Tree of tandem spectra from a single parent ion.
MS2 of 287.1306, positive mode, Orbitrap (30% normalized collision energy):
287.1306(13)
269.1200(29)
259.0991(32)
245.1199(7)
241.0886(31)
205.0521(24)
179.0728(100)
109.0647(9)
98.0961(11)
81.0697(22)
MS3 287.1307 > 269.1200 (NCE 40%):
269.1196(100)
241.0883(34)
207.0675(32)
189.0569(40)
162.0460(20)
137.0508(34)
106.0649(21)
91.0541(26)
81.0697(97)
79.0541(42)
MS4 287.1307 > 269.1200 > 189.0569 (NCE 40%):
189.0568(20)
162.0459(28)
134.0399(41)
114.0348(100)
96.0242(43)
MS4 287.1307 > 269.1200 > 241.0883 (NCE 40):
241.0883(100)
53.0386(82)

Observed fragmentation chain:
C15H16FN4O+ -(H2O)-> C15H14FN4+ -(C6H8)-> C9H6FN4+
C15H16FN4O+ -(H2O)-> C15H14FN4+ -(C2H4)-> C13H10FN4+
ADDUCT	[M+H]+
FORMULA	C15H15FN4O
SMILES	n1(-c2ncccc2F)ccc(NC(=O)C2CC23CCC3)n1
NAME	N-[1-(3-fluoropyridin-2-yl)-1H-pyrazol-3-yl]spiro[2.3]hexane-1-carboxamide
